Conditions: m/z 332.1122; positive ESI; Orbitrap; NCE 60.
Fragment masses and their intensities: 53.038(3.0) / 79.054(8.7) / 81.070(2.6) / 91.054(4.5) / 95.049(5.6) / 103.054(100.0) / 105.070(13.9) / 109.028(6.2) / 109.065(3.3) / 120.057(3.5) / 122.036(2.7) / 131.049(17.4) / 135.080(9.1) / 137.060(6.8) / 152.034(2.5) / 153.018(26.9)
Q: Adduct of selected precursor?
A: [M+H]+
Q: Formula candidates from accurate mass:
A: C17H17NO6 (-2.0 ppm), C9H19ClFN5O5 (-2.9 ppm), C10H17N7O4S (-4.1 ppm), C15H17ClF3N3 (-4.2 ppm), C11H23Cl2N3O4 (-4.9 ppm); 30 CHNOPSFCl formulas within 5 ppm
Q: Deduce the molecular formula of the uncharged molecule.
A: C17H17NO6
Q: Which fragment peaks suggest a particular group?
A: 91.054 = benzyl/tropylium
Q: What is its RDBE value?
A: 10
Q: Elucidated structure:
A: COc1cccc2c1OCC(NC(=O)c1cc(C)c(C(=O)O)o1)C2
